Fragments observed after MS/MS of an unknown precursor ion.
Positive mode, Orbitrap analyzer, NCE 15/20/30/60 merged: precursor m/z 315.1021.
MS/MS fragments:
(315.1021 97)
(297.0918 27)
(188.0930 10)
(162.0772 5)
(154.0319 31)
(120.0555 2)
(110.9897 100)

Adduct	[M+H]+
Formula	C14H14N6OS
Smiles	O=C(NCCNc1ccc(-n2cccn2)nn1)c1cccs1
